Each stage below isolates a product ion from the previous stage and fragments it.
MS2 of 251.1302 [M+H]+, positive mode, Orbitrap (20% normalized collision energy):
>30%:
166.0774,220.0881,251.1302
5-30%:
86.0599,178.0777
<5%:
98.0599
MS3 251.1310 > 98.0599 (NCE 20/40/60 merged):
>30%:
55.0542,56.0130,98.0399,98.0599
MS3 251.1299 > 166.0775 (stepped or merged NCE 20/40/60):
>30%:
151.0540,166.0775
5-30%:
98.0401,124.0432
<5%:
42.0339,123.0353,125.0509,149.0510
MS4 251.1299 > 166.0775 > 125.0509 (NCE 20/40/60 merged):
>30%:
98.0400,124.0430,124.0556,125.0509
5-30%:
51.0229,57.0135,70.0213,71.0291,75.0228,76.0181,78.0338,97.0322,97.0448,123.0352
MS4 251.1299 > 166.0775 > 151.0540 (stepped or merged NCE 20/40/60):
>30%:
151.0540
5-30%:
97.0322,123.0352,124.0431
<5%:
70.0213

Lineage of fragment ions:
C12H16FN4O+ -(C4H7NO)-> C8H9FN3+ -(C2H3N)-> C6H6FN2+
C12H16FN4O+ -(C4H7NO)-> C8H9FN3+ -(CH3)-> C7H6FN3+
{"formula": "C12H15FN4O", "smiles": "CNC(=O)CCNc1nc2ccc(F)cc2n1C"}
